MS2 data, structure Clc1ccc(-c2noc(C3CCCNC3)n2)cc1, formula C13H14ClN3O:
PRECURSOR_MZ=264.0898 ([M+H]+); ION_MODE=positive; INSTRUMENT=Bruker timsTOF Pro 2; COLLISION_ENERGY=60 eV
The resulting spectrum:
84.0812: 1.00 = C5H10N+
110.9999: 0.37 = C6H4Cl+
82.0654: 0.13 = C5H8N+
144.0689: 0.13 = C9H8N2+
75.0231: 0.09 = C6H3+
117.0570: 0.08
138.0107: 0.08
98.9996: 0.06
67.0546: 0.05 = C5H7+
171.0942: 0.05
156.0668: 0.04 = C10H8N2+
68.0492: 0.04 = C4H6N+
65.0391: 0.04 = C5H5+
69.0582: 0.04 = C4H7N+
144.0812: 0.03
102.0347: 0.03
172.0962: 0.03
153.0236: 0.03 = C7H6ClN2+
Ion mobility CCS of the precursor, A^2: 167.0
